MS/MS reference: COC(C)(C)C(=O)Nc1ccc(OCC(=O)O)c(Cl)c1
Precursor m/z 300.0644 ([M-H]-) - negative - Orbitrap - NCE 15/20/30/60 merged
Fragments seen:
41.9981:4 140.9981:14 167.0262:23 167.9852:2 242.0584:100 300.0638:15
